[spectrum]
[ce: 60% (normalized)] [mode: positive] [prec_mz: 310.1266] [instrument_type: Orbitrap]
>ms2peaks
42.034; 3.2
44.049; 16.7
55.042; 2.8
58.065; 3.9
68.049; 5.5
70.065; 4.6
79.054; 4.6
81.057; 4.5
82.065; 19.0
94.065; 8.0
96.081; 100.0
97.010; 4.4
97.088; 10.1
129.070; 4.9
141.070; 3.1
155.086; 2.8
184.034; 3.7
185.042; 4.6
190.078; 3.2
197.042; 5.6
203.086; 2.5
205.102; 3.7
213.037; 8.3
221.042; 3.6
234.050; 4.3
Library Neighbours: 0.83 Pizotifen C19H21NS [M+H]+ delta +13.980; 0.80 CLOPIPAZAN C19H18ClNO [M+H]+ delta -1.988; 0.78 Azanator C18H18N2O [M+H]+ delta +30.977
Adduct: [M+H]+
Neutral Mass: 309.1187
Formula: C19H19NOS
Rdbe: 11
Class: Organoheterocyclic compounds / Cycloheptathiophenes
Smiles: CN1CCC(=C2c3ccccc3CC(=O)c3sccc32)CC1
Name: ketotifen
